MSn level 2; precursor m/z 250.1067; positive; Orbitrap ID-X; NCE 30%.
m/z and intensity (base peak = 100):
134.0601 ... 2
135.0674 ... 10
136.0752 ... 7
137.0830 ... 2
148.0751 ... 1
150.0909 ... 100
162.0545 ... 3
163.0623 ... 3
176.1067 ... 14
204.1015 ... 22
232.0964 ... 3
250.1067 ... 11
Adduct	[M+H]+
Formula	C13H15NO4
Groups	carboxylic acid, lactam, methoxy, benzene ring
Smiles	COc1ccc(C)cc1N1CC(C(=O)O)CC1=O
